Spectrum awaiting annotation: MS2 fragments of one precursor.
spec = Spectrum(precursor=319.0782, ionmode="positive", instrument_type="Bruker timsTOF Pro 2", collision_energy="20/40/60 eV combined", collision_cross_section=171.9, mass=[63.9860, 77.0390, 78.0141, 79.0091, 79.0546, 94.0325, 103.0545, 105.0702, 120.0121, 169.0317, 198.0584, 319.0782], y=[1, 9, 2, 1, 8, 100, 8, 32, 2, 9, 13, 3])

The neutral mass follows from [M+H]+ as 319.0782 - 1.0073 = 318.0709 Da.
Within 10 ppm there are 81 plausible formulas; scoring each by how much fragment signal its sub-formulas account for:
C12H18N2O4S2 +0.4 ppm, 100%
C10H12F2N6O2S -0.4 ppm, 100%
C11H16FN4O2PS -2.0 ppm, 100%
C12H16ClFN4OS -2.6 ppm, 100%
C13H11FN6OS +3.2 ppm, 100%
Tied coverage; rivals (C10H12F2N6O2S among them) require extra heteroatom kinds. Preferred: C12H18N2O4S2, +0.4 ppm, RDBE 5.
Main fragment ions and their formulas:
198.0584 C9H12NO2S+, loss of C3H7NO2S
169.0317 C8H9O2S+, loss of C4H10N2O2S
105.0702 C8H9+, loss of C4H10N2O4S2
103.0545 C8H7+, loss of C4H12N2O4S2
94.0325 C2H8NOS+, loss of C10H11NO3S
79.0546 C6H7+, loss of C6H12N2O4S2
77.0390 C6H5+, loss of C6H14N2O4S2; phenyl
Q: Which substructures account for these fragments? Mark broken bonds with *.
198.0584 *CNS(=O)(=O)c1ccccc1CC
169.0317 *S(=O)(=O)c1ccccc1CC
105.0702 *c1ccccc1CC
103.0545 *c1ccccc1CC
All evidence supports C12H18N2O4S2 with the connectivity CCc1ccccc1S(=O)(=O)NCC(=O)N=S(C)(C)=O.
